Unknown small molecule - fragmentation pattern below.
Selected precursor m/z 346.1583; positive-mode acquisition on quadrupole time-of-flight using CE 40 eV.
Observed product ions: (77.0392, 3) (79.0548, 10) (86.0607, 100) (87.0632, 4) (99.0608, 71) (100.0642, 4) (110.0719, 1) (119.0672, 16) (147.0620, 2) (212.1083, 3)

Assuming [M+H]+, what neutral mass results? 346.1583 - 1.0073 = 345.1510 Da.
Taking C15H21F2N3O4 from the 57 candidates at 10 ppm (+2.9 ppm error, RDBE 6).
MS2 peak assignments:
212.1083 C11H15FNO2+, loss of C4H7FN2O2
119.0672 C6H9F2+, loss of C9H13N3O4
99.0608 C6H8F+, loss of C9H14FN3O4
86.0607 C4H8NO+, loss of C11H14F2N2O3
79.0548 C6H7+, loss of C9H15F2N3O4
Fragment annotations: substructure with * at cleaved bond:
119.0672 *C1CCCC(F)(F)C1
86.0607 *C1COCCN1*
Conclusion: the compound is n1oc(COC)nc1C1COCCN1C(=O)C1CCCC(F)(F)C1, formula C15H21F2N3O4.
